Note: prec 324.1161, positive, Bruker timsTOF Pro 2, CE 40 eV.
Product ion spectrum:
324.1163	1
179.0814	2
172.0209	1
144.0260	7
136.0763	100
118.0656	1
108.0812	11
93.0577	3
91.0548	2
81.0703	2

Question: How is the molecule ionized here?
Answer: [M+H]+
Question: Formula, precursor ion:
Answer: C15H16F2N3O3+
Question: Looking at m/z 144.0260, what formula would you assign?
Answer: C6H4F2NO+
Question: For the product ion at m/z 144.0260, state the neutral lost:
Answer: C9H12N2O2
Question: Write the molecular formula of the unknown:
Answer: C15H15F2N3O3
Question: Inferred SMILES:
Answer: Cc1c[nH]c(CNC(=O)c2ccc(OC(F)F)cn2)c(C)c1=O
